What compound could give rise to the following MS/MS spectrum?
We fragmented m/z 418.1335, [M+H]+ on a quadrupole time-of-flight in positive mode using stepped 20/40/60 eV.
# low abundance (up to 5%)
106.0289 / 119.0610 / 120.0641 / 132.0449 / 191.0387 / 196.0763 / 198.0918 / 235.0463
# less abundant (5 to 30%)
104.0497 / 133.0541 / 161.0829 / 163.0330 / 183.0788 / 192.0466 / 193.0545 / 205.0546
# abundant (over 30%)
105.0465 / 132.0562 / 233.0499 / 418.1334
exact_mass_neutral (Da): 417.1259
What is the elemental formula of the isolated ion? C22H20N5O2S+
Fragment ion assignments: 233.0499 C10H9N4OS+, 205.0546 C9H9N4S+, 196.0763 C13H10NO+, 193.0545 C8H9N4S+, 191.0387 C8H7N4S+, 161.0829 C8H9N4+, 106.0289 C6H4NO+, 104.0497 C7H6N+
m/z 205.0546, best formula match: C9H9N4S+
Precursor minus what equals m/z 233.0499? C12H11NO
Proposed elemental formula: C22H19N5O2S
Determine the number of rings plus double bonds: 16
Which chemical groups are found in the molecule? amide, thioether, benzene ring, pyridine
Inferred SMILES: C(Sc1nnc(-c2ccncc2)n1C)C(=O)Nc1ccc(Oc2ccccc2)cc1
